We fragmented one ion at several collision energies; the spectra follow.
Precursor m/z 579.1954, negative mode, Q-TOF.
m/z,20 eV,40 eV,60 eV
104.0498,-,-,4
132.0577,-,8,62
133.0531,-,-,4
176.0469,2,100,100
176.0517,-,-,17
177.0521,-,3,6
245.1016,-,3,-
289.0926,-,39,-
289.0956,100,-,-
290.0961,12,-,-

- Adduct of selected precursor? [2M-H]-
- Best-fit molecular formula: C13H14N4O4
- In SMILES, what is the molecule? Cn1nnc2cc(C(=O)N3CCOCC3C(=O)O)ccc21
- Title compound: 4-(1-methyl-1H-1,2,3-benzotriazole-5-carbonyl)morpholine-3-carboxylic acid
